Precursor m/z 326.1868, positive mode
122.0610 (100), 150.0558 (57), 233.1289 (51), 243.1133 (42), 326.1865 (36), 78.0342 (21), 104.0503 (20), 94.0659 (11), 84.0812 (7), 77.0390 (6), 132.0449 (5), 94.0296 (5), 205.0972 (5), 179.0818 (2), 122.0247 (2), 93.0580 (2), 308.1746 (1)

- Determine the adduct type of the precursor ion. [M+H]+
- What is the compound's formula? C19H23N3O2
- Structurally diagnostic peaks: 84.0812 = tetrahydropyridinium (piperidine type); 77.0390 = phenyl
- Please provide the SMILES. c1cnc(C(=O)N2CCC(Nc3ccccc3)CC2)c(OCC)c1
- Instrument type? Bruker timsTOF Pro 2
- Which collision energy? 20/40/60 eV combined
- CCS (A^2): 176.4
